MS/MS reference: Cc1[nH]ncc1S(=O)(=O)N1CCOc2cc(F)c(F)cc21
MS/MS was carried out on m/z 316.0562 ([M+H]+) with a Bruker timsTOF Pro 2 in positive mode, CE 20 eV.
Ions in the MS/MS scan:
mz,intensity
82.053,2
83.061,5
147.023,100
170.042,19
171.049,13
316.057,41
Ion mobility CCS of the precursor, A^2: 168.2
